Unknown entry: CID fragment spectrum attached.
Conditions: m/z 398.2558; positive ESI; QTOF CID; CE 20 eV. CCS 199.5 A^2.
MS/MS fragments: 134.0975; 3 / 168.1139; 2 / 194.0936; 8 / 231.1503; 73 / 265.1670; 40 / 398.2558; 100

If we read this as [M+H]+, the neutral should be 398.2558 - 1.0073 = 397.2485 Da.
The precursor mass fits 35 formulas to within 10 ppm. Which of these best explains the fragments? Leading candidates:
C19H32FN5O3 -1.0 ppm, 100%
C22H31N5O2 +1.9 ppm, 100%
C20H36N3O3P -2.3 ppm, 100%
Fragments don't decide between C22H31N5O2 and C19H32FN5O3 here. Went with C22H31N5O2 (+1.9 ppm, RDBE 10).
Formulas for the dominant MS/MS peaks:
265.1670 C13H21N4O2+, loss of C9H11N
231.1503 C14H19N2O+, loss of C8H13N3O
194.0936 C9H12N3O2+, loss of C13H20N2
134.0975 C9H12N+, loss of C13H20N4O2
Observed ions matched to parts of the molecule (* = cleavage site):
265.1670 *C(C)(C)CNC(=O)N1CCC(c2nc(C)no2)CC1
231.1503 *C(=O)NCC(C)(C)N1CCc2ccccc2C1
194.0936 *C(=O)N1CCC(c2nc(C)no2)CC1
134.0975 *N1CCc2ccccc2C1
Output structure Cc1noc(C2CCN(C(=O)NCC(C)(C)N3CCc4ccccc4C3)CC2)n1, formula C22H31N5O2.
